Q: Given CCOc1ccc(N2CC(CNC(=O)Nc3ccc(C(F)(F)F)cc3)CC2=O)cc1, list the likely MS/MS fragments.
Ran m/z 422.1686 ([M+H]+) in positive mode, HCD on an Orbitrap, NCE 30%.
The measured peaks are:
high, above 30% of base peak: 261.1235 [C14H17N2O3+], 235.1443 [C13H19N2O2+]
mid, 5-30%: 162.0525 [C7H7F3N+]
low, below 5%: 218.1176 [C13H16NO2+], 96.0443 [C5H6NO+], 98.0600 [C5H8NO+], 137.0835 [C8H11NO+], 422.1659, 168.0257 [C8H4F2NO+]
